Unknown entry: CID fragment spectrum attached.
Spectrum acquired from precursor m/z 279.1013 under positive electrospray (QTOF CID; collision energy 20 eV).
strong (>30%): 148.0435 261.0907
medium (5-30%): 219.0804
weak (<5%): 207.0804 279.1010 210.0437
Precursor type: [M+H]+. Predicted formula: C10H18N2O5S. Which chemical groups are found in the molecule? carboxylic acid, amide, sulfonamide, pyrrolidine. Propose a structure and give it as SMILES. CN(CCC(=O)O)C(=O)C1CCCN1S(C)(=O)=O.
